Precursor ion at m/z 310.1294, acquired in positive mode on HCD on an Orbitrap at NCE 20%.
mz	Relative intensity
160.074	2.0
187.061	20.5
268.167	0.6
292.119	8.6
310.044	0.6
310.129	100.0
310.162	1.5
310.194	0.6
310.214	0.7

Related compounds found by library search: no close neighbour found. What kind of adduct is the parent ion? [M+H]+. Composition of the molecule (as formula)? C16H15N5O2. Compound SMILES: O=C(Nc1cn[nH]c1-c1ccccn1)c1noc2c1CCCC2.
